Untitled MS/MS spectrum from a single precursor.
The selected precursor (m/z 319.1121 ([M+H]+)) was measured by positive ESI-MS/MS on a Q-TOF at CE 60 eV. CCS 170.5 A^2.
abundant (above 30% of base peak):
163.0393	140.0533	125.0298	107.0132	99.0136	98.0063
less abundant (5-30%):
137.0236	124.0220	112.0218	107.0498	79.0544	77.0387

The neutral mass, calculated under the [M+H]+ assumption, is 319.1121 - 1.0073 = 318.1048 Da.
The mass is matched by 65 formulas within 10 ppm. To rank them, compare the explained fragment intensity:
C13H19FN2O4S -0.4 ppm, 100%
C16H18N2O3S +3.2 ppm, 100%
C11H19ClN6OS +5.9 ppm, 100%
C9H18N8OS2 +1.0 ppm, 78%
C14H20F2N2S2 +3.9 ppm, 74%
Tied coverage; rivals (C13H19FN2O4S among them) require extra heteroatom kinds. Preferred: C16H18N2O3S, +3.2 ppm, RDBE 9.
My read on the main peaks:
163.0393 C9H7O3+, loss of C7H12N2S
140.0533 C7H10NS+, loss of C9H9NO3
125.0298 C6H7NS+, loss of C10H12NO3
107.0132 C6H3O2+, loss of C10H16N2OS
77.0387 C6H5+, loss of C10H14N2O3S; phenyl
Putative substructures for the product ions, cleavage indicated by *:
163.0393 *C(=O)c1cccc2c1OCCO2
140.0533 *C(C)(CC)c1nccs1
Note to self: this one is CCC(C)(NC(=O)c1cccc2c1OCCO2)c1nccs1, C16H18N2O3S.
